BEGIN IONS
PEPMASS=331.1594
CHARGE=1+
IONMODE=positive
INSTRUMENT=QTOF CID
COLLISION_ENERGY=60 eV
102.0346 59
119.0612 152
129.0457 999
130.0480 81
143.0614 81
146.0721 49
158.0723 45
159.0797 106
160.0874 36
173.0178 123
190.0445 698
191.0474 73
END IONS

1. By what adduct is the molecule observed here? [M+H]+
2. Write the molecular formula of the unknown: C17H22N4OS
3. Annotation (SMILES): Nc1nc(CSCC(=O)NC2CCCCC2)nc2ccccc12
